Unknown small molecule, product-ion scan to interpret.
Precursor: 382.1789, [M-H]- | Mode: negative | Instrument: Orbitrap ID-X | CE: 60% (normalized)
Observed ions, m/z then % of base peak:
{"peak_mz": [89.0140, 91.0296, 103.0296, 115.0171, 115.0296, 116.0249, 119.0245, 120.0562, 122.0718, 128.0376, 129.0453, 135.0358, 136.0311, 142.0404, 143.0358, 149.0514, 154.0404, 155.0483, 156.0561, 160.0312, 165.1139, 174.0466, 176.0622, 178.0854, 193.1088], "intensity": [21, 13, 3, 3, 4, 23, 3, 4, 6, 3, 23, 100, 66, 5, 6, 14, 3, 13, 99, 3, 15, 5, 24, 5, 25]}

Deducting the [M-H]- adduct from the precursor gives 382.1789 + 1.0073 = 383.1862 Da.
Tolerance 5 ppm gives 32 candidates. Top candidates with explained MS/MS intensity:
C19H30FN3S2 -0.9 ppm, 96%
C19H22FN7O -2.1 ppm, 100%
C14H25N9O2S +2.6 ppm, 94%
In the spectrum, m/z 165.1139 is attributed to C8H13N4- from C19H22FN7O, which C19H30FN3S2 cannot reproduce.
Final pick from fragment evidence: C19H22FN7O, at -2.1 ppm, RDBE 12.
Explained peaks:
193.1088 C9H13N4O-, loss of C10H8FN3
176.0622 C9H7FN3-, loss of C10H14N4O
156.0561 C9H6N3-, loss of C10H15FN4O
136.0311 C6H3FN3-, loss of C13H18N4O
135.0358 C7H4FN2-, loss of C12H17N5O
129.0453 C8H5N2-, loss of C11H16FN5O
116.0249 C6H2N3-, loss of C13H19FN4O
Cleavage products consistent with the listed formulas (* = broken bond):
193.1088 *N(*)c1nc(C(=O)N(C)C)nc(C)c1C
136.0311 *Nc1ncc(C#N)cc1F
116.0249 *Nc1ncc(C#N)cc1*
So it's Cc1nc(C(=O)N(C)C)nc(N2CCC(Nc3ncc(C#N)cc3F)C2)c1C, which fits C19H22FN7O.
